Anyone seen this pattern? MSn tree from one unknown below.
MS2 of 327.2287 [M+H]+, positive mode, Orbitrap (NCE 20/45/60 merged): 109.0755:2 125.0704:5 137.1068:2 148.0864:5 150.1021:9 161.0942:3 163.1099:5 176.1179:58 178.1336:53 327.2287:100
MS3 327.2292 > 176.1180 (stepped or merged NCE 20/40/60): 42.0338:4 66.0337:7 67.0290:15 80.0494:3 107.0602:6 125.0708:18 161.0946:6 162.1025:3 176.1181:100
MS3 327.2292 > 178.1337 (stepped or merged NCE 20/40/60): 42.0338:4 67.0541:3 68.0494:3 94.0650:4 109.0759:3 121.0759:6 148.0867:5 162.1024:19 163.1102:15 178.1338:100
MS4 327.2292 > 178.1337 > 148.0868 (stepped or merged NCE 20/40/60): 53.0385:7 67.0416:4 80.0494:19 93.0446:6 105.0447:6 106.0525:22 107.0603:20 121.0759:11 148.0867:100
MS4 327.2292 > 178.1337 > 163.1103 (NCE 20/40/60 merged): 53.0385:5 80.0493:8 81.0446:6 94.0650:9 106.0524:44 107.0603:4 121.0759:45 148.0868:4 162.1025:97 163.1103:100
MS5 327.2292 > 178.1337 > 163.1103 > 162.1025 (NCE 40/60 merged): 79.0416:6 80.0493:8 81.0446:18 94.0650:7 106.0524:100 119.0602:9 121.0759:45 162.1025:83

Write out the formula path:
C18H27N6+ -(C8H13N3)-> C10H14N3+
C18H27N6+ -(C8H11N3)-> C10H16N3+ -(C2H6)-> C8H10N3+
C18H27N6+ -(C8H11N3)-> C10H16N3+ -(CH3)-> C9H13N3+ -(H)-> C9H12N3+
formula	C18H26N6
smiles	CCc1c(C)nc(C)nc1N1CCN(c2nc(C)cc(C)n2)CC1
